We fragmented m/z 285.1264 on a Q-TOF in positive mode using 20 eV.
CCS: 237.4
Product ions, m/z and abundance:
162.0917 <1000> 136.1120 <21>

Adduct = [M+H]+
Neutral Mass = 284.1195
Formula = C13H20N2O3S
Precursor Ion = C13H21N2O3S+
Smiles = Cc1cc(C(=O)NCCS(C)(=O)=O)c(C)n1C1CC1
